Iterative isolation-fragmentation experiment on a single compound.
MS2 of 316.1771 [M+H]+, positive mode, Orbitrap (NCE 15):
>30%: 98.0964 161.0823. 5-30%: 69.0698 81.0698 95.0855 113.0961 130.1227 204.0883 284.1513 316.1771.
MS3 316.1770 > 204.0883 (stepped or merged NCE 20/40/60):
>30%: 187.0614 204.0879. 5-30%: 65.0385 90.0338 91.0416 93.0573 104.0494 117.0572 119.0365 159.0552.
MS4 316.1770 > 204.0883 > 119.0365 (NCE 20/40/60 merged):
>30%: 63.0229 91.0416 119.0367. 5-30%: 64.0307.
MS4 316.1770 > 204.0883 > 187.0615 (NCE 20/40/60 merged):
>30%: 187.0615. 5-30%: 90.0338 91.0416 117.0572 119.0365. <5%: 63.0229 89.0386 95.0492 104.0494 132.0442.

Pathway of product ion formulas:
C16H22N5O2+ -(C7H12O)-> C9H10N5O+ -(C2H5N4)-> C7H5NO+
C16H22N5O2+ -(C7H12O)-> C9H10N5O+ -(H3N)-> C9H7N4O+
Q: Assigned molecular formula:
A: C16H21N5O2
Q: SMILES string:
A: COCCC1(CNC(=O)Nc2cccc(-n3ccnn3)c2)CC1
